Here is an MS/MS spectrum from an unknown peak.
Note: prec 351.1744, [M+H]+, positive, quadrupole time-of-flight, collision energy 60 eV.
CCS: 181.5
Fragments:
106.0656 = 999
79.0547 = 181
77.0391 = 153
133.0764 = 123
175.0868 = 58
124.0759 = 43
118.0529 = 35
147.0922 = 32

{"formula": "C18H26N2O3S", "smiles": "CCc1ccnc(C(=O)N(C2CCCCC2)C2CCS(=O)(=O)C2)c1"}
